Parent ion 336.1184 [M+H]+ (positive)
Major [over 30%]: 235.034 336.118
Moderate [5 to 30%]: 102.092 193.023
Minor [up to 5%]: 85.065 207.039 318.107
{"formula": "C16H18FN3O2S", "fragments": "235.034 C11H8FN2OS+; 193.023 C9H6FN2S+; 102.092 C5H12NO+", "smiles": "O=C(CSc1ncc(-c2ccc(F)cc2)[nH]1)NCC1CCCO1", "instrument": "Bruker timsTOF Pro 2", "collision_energy": "20 eV", "ccs": "185.8"}
